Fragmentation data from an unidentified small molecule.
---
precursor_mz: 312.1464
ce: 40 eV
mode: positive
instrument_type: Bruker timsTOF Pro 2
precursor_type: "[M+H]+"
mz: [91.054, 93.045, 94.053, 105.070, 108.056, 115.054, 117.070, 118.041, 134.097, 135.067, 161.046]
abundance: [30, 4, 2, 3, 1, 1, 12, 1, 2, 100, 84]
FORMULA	C16H17N5O2
SMILES	O=C(Nc1nc2ccccn2n1)NC(CO)Cc1ccccc1
NAME	1-[(2S)-1-hydroxy-3-phenylpropan-2-yl]-3-{[1,2,4]triazolo[1,5-a]pyridin-2-yl}urea
